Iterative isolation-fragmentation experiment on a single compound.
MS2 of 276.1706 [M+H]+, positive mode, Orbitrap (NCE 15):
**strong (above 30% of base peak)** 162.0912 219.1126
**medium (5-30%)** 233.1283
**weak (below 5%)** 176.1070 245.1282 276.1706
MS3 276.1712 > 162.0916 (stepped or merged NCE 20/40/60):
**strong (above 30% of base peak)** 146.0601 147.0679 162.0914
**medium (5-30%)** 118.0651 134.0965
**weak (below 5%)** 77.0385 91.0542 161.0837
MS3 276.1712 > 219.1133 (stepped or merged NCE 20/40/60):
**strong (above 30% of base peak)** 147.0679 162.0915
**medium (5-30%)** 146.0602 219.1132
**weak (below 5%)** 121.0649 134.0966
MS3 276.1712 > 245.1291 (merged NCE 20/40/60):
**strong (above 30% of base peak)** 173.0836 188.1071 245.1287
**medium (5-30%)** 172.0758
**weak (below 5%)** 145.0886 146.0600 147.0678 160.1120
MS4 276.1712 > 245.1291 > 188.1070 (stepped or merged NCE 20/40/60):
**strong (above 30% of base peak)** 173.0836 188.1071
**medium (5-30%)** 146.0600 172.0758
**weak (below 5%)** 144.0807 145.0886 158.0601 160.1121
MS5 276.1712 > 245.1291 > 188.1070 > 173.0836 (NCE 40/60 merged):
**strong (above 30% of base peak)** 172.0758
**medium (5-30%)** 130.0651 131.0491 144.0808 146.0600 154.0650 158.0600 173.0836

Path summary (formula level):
C15H22N3O2+ -(C5H10N2O)-> C10H12NO+
C15H22N3O2+ -(C3H7N)-> C12H15N2O2+
C15H22N3O2+ -(CH5N)-> C14H17N2O2+ -(C2H3NO)-> C12H14NO+ -(CH3)-> C11H11NO+
- Molecular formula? C15H21N3O2
- Enter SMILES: CNC(=O)Oc1ccc2c(c1)C1(C)CCN(C)C1N2C
- Name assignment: physostigmine
